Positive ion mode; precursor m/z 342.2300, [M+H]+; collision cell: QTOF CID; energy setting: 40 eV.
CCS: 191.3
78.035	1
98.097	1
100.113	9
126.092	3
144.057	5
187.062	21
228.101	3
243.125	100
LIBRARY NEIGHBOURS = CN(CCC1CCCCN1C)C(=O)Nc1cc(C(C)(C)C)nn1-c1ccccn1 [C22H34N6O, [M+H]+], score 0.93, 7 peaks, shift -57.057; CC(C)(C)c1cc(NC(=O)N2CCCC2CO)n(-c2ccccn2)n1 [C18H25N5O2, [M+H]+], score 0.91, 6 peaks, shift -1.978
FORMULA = C19H27N5O
SMILES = CC1CCCCN1C(=O)Nc1cc(C(C)(C)C)nn1-c1ccccn1
